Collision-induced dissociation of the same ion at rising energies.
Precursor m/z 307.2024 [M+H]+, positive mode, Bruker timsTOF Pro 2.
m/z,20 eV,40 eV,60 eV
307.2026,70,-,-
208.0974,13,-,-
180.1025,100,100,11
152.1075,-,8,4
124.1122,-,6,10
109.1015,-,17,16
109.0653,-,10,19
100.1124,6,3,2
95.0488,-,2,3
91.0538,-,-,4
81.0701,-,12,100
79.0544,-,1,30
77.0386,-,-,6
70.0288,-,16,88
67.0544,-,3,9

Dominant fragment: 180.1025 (C10H14NO2+) at low energy, 81.0701 (C6H9+) at high energy.
Question: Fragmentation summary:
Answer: 208.0974 C11H14NO3+; 180.1025 C10H14NO2+; 124.1122 C8H14N+; 109.0653 C7H9O+; 81.0701 C6H9+; 79.0544 C6H7+; 70.0288 C3H4NO+
Question: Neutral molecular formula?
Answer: C17H26N2O3
Question: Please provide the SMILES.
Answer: C=C(C)CN(CC)C(=O)C(C)N1C(=O)C2CCCCC2C1=O
